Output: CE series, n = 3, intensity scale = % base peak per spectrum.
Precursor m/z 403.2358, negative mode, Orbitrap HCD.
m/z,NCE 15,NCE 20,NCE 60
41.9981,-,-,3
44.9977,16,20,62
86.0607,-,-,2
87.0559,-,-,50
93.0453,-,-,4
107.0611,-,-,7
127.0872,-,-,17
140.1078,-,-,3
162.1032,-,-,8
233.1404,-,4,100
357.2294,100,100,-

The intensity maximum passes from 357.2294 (C20H29N4O2-) at low energy to 233.1404 (C12H17N4O-) at high energy.
Question: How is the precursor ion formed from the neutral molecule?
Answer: [M+HCOO]-
Question: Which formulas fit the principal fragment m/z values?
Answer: 357.2294 C20H29N4O2-; 233.1404 C12H17N4O-; 127.0872 C6H11N2O-; 87.0559 C3H7N2O-
Question: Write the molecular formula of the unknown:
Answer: C20H30N4O2
Question: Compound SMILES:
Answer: CC(NC(=O)CC1CCCCC1)C(=O)NC1CCN(c2ccccn2)C1
